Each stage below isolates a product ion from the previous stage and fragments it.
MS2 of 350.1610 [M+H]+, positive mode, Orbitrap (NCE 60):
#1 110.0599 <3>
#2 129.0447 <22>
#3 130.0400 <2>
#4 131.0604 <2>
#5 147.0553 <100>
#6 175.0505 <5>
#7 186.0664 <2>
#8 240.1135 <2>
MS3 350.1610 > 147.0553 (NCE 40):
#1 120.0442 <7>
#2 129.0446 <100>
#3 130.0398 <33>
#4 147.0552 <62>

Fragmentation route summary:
C19H20N5O2+ -(C11H13N3O)-> C8H7N2O+
Elemental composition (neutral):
C19H19N5O2
What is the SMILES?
Cc1ccc(OC2CCCN(C(=O)c3cnc4ccccc4n3)C2)nn1
